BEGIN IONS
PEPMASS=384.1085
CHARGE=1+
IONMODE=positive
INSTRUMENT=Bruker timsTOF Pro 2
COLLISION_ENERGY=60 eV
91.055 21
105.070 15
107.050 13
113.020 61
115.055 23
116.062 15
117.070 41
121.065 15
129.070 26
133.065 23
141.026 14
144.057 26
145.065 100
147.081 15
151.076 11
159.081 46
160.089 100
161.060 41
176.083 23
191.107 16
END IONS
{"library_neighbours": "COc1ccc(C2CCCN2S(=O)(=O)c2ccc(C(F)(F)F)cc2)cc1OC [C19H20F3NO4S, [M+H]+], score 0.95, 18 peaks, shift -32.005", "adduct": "[M+H]+", "formula": "C18H19F2NO4S", "fragments": "191.107 C12H15O2+; 176.083 C11H12O2+; 161.060 C10H9O2+; 160.089 C11H12O+; 145.065 C10H9O+; 144.057 C10H8O+; 117.070 C9H9+; 113.020 C6H3F2+", "smiles": "COc1ccc(C2CCCN2S(=O)(=O)c2ccc(F)c(F)c2)cc1OC"}
